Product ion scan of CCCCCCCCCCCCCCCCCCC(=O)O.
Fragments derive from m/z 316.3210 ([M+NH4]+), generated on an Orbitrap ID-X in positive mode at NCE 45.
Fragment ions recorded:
HIGH (> 30 %): 57.0698 [C4H9+] 70.0649 71.0853 [C5H11+] 88.0755 102.0912 106.0861
MID (5–30 %): 41.0385 [C3H5+] 43.0541 [C3H7+] 44.0495 85.1011 [C6H13+] 131.0016 316.3227
